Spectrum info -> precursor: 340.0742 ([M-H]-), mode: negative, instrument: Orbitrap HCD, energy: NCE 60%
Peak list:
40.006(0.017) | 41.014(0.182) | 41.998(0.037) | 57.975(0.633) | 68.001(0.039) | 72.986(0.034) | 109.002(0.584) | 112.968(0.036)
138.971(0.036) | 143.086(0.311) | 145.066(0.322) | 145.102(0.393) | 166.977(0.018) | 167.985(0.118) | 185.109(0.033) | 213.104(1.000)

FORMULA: C15H14F3N3OS
SMILES: FC(F)(F)c1nnc(NC(=O)C2(c3cc(C)cc(C)c3)CC2)s1
